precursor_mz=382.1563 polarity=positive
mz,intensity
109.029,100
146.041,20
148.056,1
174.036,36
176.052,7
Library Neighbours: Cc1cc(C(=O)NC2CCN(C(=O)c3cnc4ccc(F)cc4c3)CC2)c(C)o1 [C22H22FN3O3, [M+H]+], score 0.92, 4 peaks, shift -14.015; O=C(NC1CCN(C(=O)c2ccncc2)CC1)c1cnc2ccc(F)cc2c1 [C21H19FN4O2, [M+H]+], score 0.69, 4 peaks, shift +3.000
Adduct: [M+H]+
Neutral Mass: 381.1489
Formula: C21H20FN3O3
Groups: amide; benzene ring; pyridine; piperidine; furan; aryl fluoride
Smiles: Cc1occc1C(=O)NC1CCN(C(=O)c2cnc3ccc(F)cc3c2)CC1
Name: N-[1-(6-fluoroquinoline-3-carbonyl)piperidin-4-yl]-2-methylfuran-3-carboxamide
Instrument: Bruker timsTOF Pro 2
Collision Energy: 40 eV
Ccs: 195.8
